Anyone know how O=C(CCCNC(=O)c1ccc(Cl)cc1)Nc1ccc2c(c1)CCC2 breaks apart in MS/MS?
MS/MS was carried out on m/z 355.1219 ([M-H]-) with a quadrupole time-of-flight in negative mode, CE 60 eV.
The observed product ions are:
132.082	999	C9H10N-
130.066	586	C9H8N-
129.058	106	C9H7N-
111.001	196	C6H4Cl-
Ion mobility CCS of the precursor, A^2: 190.6
